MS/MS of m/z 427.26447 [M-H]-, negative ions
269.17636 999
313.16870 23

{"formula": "C23H36N6S", "fragments": "269.17636 C16H21N4-", "smiles": "CCN(CC)CCNC(=S)Nc1ccc2nc(N3CCN(CC)CC3)cc(C)c2c1", "name": "D-I03", "instrument": "Orbitrap ID-X", "collision_energy": "NCE 30%"}
